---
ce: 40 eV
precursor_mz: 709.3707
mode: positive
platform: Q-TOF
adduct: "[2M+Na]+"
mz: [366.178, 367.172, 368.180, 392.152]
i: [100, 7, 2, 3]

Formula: C19H25N3O3
